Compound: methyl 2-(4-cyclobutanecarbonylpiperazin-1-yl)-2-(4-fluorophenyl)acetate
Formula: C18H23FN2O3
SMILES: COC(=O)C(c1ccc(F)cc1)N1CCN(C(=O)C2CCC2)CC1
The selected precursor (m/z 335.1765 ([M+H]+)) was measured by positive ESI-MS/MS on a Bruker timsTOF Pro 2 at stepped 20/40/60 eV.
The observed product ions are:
m/z: 91.054, 95.029, 109.045, 123.024, 139.056, 167.051, 253.135, 335.177
Abundance: 5, 5, 28, 7, 100, 39, 18, 43
